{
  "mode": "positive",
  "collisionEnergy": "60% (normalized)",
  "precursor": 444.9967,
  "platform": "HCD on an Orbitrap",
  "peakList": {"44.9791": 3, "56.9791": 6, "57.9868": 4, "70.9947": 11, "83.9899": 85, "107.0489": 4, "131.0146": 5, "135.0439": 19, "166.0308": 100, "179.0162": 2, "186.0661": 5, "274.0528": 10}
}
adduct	[M+H]+
formula	C18H13BrN4O3S
precursor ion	C18H14BrN4O3S+
fragments	166.0308 C6H6N4S+, 135.0439 C8H7O2+, 107.0489 C7H7O+
rdbe	14
smiles	Brc1ccc(OCc2nnc3sc(C4COc5ccccc5O4)nn23)cc1
